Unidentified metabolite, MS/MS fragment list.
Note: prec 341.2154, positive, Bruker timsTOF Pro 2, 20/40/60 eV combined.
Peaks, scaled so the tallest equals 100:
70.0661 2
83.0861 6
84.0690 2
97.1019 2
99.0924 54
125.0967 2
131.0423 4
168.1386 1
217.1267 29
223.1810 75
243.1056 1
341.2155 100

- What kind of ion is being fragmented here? [M+H]+
- Monoisotopic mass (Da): 340.2075
- Looking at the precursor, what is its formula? C17H27F2N4O+
- Annotate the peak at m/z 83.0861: C6H11+
- What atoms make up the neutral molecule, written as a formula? C17H26F2N4O
- DBE: 6
- Which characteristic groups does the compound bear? amide; tertiary amine; piperazine; imidazole
- What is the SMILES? CC(C)(CC(=O)N1CCN(Cc2nccn2C(F)F)CC1)C1CC1
